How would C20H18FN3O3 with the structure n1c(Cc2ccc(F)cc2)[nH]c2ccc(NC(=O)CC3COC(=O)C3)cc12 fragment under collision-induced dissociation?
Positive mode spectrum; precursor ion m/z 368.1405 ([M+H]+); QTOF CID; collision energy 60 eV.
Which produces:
LESS ABUNDANT [5-30%]: m/z 118.053 [C7H6N2+]; 145.065; 172.051; 213.083; 242.109 [C14H13FN3+]
ABUNDANT [>30%]: m/z 109.046 [C7H6F+]; 146.072; 240.094 [C14H11FN3+]
Collision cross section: 193.7
